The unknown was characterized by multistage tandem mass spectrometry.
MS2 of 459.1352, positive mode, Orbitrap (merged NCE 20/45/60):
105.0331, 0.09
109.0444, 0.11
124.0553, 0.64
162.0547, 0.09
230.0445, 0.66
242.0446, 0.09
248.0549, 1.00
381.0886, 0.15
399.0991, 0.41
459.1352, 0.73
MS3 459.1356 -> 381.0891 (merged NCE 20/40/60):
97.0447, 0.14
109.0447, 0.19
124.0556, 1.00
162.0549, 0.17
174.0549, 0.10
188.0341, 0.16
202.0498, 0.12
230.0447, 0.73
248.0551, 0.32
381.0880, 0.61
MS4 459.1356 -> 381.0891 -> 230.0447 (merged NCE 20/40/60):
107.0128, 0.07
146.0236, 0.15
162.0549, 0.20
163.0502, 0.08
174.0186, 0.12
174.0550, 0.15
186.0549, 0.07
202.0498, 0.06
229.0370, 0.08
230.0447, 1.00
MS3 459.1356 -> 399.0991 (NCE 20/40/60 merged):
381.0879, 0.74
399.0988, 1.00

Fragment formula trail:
C26H20FN2O5+ -(C6H6)-> C20H14FN2O5+ -(C8H6FNO)-> C12H8NO4+
C26H20FN2O5+ -(C3H5F)-> C23H15N2O5+
ADDUCT: [M+H]+
FORMULA: C26H19FN2O5
SMILES: O=C(Cn1cc(C(=O)c2ccccc2)c(=O)c2cc3c(cc21)OCCO3)Nc1ccc(F)cc1
